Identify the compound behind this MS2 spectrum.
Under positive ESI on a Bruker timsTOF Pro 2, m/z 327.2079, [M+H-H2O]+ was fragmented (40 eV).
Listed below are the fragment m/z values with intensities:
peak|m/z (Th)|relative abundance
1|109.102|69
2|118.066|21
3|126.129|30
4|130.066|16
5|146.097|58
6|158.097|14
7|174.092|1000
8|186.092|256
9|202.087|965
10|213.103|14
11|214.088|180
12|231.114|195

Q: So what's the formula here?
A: C20H28N2O3
Q: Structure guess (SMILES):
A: CC1(C)CCCC1(O)CNC(=O)Cc1cccc(N2CCCC2=O)c1
Q: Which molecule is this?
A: N-[(1-hydroxy-2,2-dimethylcyclopentyl)methyl]-2-[3-(2-oxopyrrolidin-1-yl)phenyl]acetamide
